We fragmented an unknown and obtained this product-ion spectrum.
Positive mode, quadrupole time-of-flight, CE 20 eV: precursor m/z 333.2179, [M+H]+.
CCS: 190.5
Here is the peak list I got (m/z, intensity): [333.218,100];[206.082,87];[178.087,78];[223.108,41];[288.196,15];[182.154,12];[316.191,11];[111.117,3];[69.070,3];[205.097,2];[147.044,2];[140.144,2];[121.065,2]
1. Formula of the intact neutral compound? C19H28N2O3
2. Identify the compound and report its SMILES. O(CC(=O)N(C)C1CCCCCCC1)c1ccc(CC(N)=O)cc1
